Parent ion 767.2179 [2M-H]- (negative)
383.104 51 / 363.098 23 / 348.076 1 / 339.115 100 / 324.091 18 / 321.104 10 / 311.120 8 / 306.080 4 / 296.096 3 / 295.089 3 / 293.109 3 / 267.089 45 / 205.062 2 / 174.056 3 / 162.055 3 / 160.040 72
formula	C20H17FN2O5
precursor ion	C40H33F2N4O10-
smiles	CC1Oc2c(cccc2C(=O)N2CCc3c(F)ccc(C(=O)O)c3C2)NC1=O
instrument	Bruker timsTOF Pro 2
collision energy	60 eV
ccs	256.6
